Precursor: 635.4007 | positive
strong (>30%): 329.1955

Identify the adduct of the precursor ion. [2M+Na]+. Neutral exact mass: 306.2056. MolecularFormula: C16H26N4O2. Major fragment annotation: 329.1955 C16H26N4NaO2+. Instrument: Bruker timsTOF Pro 2. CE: 40 eV. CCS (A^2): 255.2.
